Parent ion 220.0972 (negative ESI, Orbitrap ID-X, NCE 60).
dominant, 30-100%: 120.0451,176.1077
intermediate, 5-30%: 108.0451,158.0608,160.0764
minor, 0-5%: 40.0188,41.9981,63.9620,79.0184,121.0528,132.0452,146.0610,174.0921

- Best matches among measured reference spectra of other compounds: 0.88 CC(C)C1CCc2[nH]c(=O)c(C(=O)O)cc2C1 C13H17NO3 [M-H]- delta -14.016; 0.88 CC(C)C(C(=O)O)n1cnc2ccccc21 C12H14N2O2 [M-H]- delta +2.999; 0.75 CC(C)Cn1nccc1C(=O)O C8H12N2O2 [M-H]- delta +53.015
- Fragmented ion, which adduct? [M-H]-
- Formulas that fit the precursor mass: C7H16ClN5O (+0.6 ppm), C6H16N5O2P (+1.4 ppm), C10H17F2NS (-2.3 ppm), C12H15NO3 (-3.2 ppm)
- Identify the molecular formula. C12H15NO3
- Determine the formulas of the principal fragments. 176.1077 C11H14NO-, 174.0921 C11H12NO-, 160.0764 C10H10NO-, 158.0608 C10H8NO-, 120.0451 C7H6NO-, 108.0451 C6H6NO-, 41.9981 CNO-
- What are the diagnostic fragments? 41.9981 = cyanate
- Please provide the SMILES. CC1(C)CCc2[nH]c(=O)c(C(=O)O)cc2C1
